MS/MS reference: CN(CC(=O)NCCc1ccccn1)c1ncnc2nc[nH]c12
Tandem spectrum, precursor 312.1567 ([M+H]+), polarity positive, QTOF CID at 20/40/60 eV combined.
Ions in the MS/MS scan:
strong (>30%): 162.0780 [C7H8N5+] 190.0729 [C8H8N5O+]
medium (5-30%): 135.0668 119.0339 [C5H3N4+]
weak (<5%): 134.0591 [C8H8NO+] 121.0513 [C5H5N4+] 94.0397 106.0401 192.0781
Ion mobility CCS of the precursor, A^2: 172.7
